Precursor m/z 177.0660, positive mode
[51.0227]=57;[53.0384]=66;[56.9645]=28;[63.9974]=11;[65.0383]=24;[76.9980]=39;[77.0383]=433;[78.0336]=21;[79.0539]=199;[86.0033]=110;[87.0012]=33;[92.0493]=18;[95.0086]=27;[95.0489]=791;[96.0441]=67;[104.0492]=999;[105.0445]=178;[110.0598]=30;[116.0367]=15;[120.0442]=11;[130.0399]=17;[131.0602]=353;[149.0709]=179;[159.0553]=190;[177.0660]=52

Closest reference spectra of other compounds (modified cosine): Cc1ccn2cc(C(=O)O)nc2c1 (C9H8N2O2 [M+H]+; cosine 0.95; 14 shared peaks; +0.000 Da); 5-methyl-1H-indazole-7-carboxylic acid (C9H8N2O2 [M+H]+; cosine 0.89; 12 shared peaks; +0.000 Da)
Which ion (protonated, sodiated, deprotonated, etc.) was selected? [M+H]+
Uncharged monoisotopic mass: 176.0586
Which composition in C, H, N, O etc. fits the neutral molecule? C9H8N2O2
Connectivity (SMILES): Cc1ccn2cnc(C(=O)O)c2c1
Which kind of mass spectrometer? Orbitrap ID-X
Collision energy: NCE 60
